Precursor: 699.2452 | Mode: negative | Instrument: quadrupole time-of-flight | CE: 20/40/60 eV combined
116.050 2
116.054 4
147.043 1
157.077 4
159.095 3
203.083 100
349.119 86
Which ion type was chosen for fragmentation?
[2M-H]-
Composition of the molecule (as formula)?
C20H18N2O4
Determine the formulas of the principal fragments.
349.119 C20H17N2O4-, 203.083 C11H11N2O2-, 157.077 C10H9N2-
Does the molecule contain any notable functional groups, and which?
carboxylic acid, amide, benzene ring, indole
Structure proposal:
O=C(O)C(Cc1c[nH]c2ccccc12)NC(=O)C1COc2ccccc21
